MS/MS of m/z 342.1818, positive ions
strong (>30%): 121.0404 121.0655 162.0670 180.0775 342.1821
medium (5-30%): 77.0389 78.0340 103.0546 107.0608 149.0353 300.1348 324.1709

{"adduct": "[M+H]+", "formula": "C19H23N3O3", "precursor_ion": "C19H24N3O3+", "diagnostic_ions": "77.0389 = phenyl", "groups": "amide; benzene ring; pyridine", "smiles": "n1cc(C(=O)NC(C)c2ccc(OC(C)C)cc2)ccc1C(=O)NC", "instrument": "Bruker timsTOF Pro 2", "collision_energy": "stepped 20/40/60 eV", "ccs": "197.2"}
